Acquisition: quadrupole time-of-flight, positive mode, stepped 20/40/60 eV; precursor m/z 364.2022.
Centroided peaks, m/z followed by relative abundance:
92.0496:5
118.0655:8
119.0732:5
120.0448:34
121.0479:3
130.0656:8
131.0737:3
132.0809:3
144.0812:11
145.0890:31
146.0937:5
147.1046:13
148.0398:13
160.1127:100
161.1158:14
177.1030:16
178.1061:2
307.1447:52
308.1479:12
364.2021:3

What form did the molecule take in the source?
[M+H]+
Based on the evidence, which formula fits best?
C22H25N3O2
Q: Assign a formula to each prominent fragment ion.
307.1447 C19H19N2O2+; 177.1030 C10H13N2O+; 160.1127 C11H14N+; 145.0890 C10H11N+; 120.0448 C7H6NO+
Notes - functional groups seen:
amide; aniline nitrogen; benzene ring
Write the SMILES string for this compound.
O=C(CNc1cccc2c1CCCC2)Nc1ccccc1C(=O)NC1CC1
Which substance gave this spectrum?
N-cyclopropyl-2-{2-[(5,6,7,8-tetrahydronaphthalen-1-yl)amino]acetamido}benzamide
